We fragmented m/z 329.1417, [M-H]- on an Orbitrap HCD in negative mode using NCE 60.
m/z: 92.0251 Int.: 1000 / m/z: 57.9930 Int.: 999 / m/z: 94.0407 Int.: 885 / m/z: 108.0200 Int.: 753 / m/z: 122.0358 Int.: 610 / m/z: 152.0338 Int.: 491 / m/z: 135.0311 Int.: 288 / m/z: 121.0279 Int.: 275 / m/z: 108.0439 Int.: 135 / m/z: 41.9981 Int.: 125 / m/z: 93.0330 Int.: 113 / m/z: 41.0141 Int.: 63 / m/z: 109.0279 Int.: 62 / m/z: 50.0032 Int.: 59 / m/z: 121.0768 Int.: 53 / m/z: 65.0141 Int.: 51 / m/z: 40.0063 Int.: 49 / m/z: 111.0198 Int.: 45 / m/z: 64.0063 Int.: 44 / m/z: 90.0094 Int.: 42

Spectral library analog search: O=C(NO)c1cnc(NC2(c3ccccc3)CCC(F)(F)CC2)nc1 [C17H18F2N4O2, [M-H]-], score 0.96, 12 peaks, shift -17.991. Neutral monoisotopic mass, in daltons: 330.1492. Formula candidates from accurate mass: C17H19FN4O2 (-0.7 ppm), C11H27ClN4O3S (-0.8 ppm), C8H21F2N8O2P (-1.0 ppm), C12H22N6O3S (+4.7 ppm); 27 CHNOPSFCl formulas within 5 ppm. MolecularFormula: C17H19FN4O2. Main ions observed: 122.0358 C5H4N3O-, 108.0200 C4H2N3O-, 94.0407 C4H4N3-, 92.0251 C4H2N3-, 57.9930 CNO2-. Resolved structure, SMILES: O=C(NO)c1cnc(NC2(c3cccc(F)c3)CCCCC2)nc1.
